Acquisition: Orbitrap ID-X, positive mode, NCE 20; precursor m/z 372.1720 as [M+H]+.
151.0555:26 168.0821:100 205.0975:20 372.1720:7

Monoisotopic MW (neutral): 371.1645. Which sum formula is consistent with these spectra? C20H22FN3O3. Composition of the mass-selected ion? C20H23FN3O3+. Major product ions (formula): 205.0975 C11H13N2O2+, 168.0821 C9H11FNO+, 151.0555 C9H8FO+. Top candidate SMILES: CC(=O)Nc1c(C)cc(NC(=O)NC2COc3ccc(F)cc3C2)cc1C.
